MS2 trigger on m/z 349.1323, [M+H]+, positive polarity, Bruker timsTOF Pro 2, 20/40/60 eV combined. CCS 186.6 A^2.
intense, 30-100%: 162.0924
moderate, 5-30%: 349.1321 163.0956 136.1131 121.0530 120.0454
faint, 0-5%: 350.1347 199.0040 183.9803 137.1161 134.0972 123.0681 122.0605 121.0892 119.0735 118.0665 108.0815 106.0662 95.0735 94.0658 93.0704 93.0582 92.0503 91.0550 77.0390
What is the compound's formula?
C18H21ClN2O3
What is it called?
N-(4-chloro-2,5-dimethoxyphenyl)-1-cyclopropyl-2,5-dimethyl-1H-pyrrole-3-carboxamide
Suggested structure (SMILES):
COc1cc(NC(=O)c2cc(C)n(C3CC3)c2C)c(OC)cc1Cl
